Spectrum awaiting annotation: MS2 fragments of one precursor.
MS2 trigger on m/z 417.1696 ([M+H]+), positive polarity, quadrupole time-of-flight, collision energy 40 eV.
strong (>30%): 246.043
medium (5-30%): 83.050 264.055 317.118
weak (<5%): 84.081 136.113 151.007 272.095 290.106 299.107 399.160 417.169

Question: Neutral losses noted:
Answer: H2O (water) to 399.160
Question: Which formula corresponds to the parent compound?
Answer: C21H25ClN4O3
Question: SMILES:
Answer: CC1(C)CN(C(=O)c2nc(C3CC3)n(-c3ccccc3Cl)n2)CC2(CCOC2)O1
